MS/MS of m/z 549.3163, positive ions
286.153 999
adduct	[2M+Na]+
neutral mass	263.1634
formula	C14H21N3O2
fragments	286.153 C14H21N3NaO2+
instrument	Bruker timsTOF Pro 2
collision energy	20/40/60 eV combined
ccs	248.8
